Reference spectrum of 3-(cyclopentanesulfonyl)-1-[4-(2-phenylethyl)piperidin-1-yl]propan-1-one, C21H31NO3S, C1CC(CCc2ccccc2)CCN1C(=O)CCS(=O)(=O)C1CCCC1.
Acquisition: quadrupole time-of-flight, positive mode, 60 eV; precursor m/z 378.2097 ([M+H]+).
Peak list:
major | 91.055 [C7H7+]	117.070 [C9H9+]	190.160 [C13H20N+]	244.170 [C16H22NO+]
moderate | 74.990 [C2H3OS+]	102.985 [C3H3O2S+]	105.070 [C8H9+]	115.054 [C9H7+]	129.070 [C10H9+]	131.086 [C10H11+]	145.102 [C11H13+]	188.144 [C13H18N+]
minor | 67.055 [C5H7+]	84.081 [C5H10N+]	120.996 [C3H5O3S+]	143.086 [C11H11+]
Ion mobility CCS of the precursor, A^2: 200.4
